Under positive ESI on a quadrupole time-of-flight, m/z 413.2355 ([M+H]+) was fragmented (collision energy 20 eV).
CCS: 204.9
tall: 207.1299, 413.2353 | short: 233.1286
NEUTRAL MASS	412.2275
CANDIDATE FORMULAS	C23H29FN4O2 (+1.9 ppm), C15H33FN6O4S (+3.4 ppm), C15H34ClFN8S (-4.2 ppm); 74 CHNOPSFCl formulas within 10 ppm
FORMULA	C23H29FN4O2
FRAGMENTS	207.1299 C12H16FN2+
SMILES	Cc1ccc(NC(=O)CN(C)C(=O)C(C)N2CCN(c3ccc(F)cc3)CC2)cc1
